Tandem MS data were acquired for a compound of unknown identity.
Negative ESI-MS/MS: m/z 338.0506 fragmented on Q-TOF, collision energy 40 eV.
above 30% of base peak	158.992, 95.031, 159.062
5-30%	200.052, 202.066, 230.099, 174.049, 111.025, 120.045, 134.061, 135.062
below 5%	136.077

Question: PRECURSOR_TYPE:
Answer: [M-H]-
Question: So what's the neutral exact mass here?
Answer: 339.0577
Question: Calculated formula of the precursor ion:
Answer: C15H13FNO5S-
Question: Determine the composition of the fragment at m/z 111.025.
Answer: C6H4FO-
Question: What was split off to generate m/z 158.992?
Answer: C9H9NO3
Question: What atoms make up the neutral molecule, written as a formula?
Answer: C15H14FNO5S
Question: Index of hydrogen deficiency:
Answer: 9
Question: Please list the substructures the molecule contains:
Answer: carboxylic acid, phenol, aniline nitrogen, sulfonamide, benzene ring, aryl fluoride
Question: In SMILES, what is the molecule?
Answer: c1c(F)cc(S(=O)(=O)N(CC)c2cccc(O)c2)cc1C(=O)O
